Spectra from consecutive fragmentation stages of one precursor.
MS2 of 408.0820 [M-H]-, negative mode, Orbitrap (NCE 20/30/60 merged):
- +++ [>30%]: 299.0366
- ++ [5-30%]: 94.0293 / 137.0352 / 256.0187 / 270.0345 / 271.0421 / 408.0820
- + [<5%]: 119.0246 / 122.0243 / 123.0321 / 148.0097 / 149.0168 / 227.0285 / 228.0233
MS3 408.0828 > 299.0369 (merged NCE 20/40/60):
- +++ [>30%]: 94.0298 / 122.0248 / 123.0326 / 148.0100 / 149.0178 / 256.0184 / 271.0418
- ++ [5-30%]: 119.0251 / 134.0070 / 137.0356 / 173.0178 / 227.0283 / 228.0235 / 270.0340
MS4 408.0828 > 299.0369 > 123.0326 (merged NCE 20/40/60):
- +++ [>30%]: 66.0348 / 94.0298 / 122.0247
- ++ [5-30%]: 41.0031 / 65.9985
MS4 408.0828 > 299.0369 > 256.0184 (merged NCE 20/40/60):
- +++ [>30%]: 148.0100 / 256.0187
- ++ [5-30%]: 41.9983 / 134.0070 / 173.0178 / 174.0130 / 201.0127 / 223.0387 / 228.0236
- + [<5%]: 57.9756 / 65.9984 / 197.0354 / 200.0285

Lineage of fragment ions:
C21H15FN3O3S- -(C7H6F)-> C14H9N3O3S- -(C8H4N2OS)-> C6H5NO2-
C21H15FN3O3S- -(C7H6F)-> C14H9N3O3S- -(C2H3O)-> C12H6N3O2S-
Elemental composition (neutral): C21H16FN3O3S. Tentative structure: Cn1cc(OCc2ccc(F)cc2)c(=O)cc1C(=O)Nc1nc2ccccc2s1.
